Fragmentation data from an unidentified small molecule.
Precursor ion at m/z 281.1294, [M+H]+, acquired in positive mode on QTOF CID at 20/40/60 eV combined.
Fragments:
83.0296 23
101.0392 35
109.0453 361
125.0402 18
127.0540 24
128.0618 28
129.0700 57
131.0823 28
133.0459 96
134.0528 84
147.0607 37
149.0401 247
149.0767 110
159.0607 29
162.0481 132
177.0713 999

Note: [M+H]+ assumed; M = 281.1294 - 1.0073 = 280.1221 Da.
10 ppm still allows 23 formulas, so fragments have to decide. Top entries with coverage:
C14H17FN2O3 -0.7 ppm, 100%
C8H18FN6O2P +3.0 ppm, 98%
C7H14F2N8O2 +4.8 ppm, 100%
C10H13FN8O +8.9 ppm, 98%
C7H14F2N8O2 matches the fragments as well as C14H17FN2O3; still, the formula is C14H17FN2O3 (-0.7 ppm, RDBE 7).
Diagnostic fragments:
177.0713 C11H10FO+, loss of C3H8N2O2
162.0481 C10H7FO+, loss of C4H11N2O2
149.0767 C10H10F+, loss of C4H8N2O3
149.0401 C9H6FO+, loss of C5H12N2O2
147.0607 C10H8F+, loss of C4H10N2O3
134.0528 C9H7F+, loss of C5H11N2O3
133.0459 C9H6F+, loss of C5H12N2O3
129.0700 C10H9+, loss of C4H9FN2O3
109.0453 C7H6F+, loss of C7H12N2O3; fluorobenzyl
Likely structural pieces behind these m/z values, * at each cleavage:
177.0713 *C(C)c1oc2ccc(F)cc2c1C
149.0401 *c1oc2ccc(F)cc2c1C
Note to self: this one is Cc1c(C(C)NC(=O)NCCO)oc2ccc(F)cc12, C14H17FN2O3.
Note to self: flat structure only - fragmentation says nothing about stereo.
